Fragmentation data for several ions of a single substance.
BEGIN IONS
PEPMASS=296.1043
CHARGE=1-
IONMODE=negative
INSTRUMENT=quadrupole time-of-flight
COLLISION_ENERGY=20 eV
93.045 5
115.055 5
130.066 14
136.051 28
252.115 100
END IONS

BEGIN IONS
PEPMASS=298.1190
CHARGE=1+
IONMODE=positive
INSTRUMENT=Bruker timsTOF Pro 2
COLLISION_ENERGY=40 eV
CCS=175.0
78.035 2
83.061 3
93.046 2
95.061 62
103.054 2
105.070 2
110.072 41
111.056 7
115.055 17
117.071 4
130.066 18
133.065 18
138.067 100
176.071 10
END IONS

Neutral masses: 297.1116 from 296.1043 as [M-H]-, 297.1117 from 298.1190 as [M+H]+.
Q: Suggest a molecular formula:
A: C16H15N3O3
Q: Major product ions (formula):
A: from the [M+H]+ precursor, 138.067 C6H8N3O+; 133.065 C9H9O+; 130.066 C9H8N+; 110.072 C5H8N3+; 95.061 C5H7N2+
Q: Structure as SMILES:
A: c1cccc2c1C(NC(=O)c1cc(C)ncn1)CC2C(=O)O
